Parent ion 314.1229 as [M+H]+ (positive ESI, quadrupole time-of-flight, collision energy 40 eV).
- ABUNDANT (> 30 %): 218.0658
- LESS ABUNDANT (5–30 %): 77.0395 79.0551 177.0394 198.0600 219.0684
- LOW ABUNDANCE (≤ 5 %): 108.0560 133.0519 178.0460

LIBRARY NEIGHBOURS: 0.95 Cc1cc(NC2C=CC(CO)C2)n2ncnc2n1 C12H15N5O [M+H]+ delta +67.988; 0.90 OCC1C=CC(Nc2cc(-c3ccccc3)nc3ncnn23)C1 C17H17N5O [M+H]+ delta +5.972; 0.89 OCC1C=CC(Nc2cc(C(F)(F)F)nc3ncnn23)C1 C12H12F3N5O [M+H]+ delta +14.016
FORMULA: C13H14F3N5O
SMILES: Cc1cc(NC2C=CC(CO)C2)n2nc(C(F)(F)F)nc2n1
